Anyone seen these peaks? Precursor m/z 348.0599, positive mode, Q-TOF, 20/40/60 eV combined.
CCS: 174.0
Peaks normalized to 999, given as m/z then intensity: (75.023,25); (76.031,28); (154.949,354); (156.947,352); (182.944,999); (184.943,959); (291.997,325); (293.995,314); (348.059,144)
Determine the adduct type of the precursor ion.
[M+H]+
Elemental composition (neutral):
C17H18BrNO2
Anyone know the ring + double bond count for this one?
9
Functional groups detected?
amide, phenol, benzene ring, aryl bromide
Translate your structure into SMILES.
CC(C)(C)c1ccc(O)c(NC(=O)c2ccccc2Br)c1
